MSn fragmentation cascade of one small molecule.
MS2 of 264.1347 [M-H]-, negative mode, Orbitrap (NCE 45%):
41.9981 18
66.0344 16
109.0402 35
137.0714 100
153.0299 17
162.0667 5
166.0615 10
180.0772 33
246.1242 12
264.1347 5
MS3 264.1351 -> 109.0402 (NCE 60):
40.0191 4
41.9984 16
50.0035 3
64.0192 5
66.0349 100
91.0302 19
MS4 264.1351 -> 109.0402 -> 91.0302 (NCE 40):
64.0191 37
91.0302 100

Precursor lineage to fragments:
C13H18N3O3- -(C8H13NO2)-> C5H5N2O- -(H2O)-> C5H3N2-
Write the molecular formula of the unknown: C13H19N3O3. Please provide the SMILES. CN(CC1(O)CCCC1)C(=O)c1cc(C(N)=O)c[nH]1.
